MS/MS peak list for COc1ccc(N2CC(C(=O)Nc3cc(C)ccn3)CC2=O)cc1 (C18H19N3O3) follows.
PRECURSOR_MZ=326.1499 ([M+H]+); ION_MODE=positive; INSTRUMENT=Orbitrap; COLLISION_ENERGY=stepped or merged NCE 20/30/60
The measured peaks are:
108.057|3 [C7H8O+] 109.076|10 [C6H9N2+] 110.060|10 121.052|3 [C7H7NO+] 121.076|2 [C7H9N2+] 136.076|35 [C8H10NO+] 145.076|24 [C9H9N2+] 163.087|37 [C9H11N2O+] 191.081|100 [C10H11N2O2+] 203.082|3 [C11H11N2O2+] 326.150|10 [C18H20N3O3+]
